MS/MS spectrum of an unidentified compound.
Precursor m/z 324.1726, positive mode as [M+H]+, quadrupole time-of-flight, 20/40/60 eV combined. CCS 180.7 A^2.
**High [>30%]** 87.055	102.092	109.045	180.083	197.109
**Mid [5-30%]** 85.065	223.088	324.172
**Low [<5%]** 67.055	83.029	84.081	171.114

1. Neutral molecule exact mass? 323.1645
2. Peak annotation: 197.109 C10H14FN2O+; 180.083 C10H11FNO+; 109.045 C7H6F+; 102.092 C5H12NO+; 87.055 C3H7N2O+
3. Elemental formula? C16H22FN3O3
4. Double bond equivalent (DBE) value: 7
5. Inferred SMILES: O=C(Cc1ccc(F)cc1)NCCNC(=O)NCC1CCCO1
